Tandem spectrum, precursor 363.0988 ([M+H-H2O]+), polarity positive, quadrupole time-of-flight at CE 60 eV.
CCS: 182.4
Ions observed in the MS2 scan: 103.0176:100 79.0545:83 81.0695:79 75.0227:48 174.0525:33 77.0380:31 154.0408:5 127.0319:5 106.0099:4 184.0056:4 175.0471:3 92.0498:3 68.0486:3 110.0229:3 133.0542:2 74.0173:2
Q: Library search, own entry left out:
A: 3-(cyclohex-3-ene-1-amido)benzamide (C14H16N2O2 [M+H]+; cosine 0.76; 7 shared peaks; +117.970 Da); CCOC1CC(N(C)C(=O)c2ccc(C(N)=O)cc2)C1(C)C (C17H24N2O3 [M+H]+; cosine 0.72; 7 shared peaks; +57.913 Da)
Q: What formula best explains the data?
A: C15H19F3N2O4S
Q: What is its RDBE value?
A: 6
Q: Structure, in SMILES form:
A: O=S(=O)(NC1CCC(O)CC1)c1ccc(C(=O)NCC(F)(F)F)cc1
